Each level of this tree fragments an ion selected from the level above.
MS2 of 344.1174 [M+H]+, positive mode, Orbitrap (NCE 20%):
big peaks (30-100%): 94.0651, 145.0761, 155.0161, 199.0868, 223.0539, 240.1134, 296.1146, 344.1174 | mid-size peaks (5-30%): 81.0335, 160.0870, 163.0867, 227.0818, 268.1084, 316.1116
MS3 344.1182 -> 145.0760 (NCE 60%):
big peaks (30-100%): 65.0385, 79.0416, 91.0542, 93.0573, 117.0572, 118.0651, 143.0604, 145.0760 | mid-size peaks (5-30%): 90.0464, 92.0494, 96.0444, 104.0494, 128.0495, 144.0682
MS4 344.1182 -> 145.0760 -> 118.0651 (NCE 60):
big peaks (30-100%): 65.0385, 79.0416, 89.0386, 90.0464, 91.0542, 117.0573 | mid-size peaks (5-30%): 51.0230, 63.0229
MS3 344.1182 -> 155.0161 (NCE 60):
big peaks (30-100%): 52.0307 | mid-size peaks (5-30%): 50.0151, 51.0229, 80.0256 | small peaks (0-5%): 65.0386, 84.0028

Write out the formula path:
C16H18N5O2S+ -(C9H11N5)-> C7H7O2S+
1. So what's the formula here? C16H17N5O2S
2. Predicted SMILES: CSCc1ccc(C(=O)Nc2nnn(Cc3ccncc3)c2C)o1
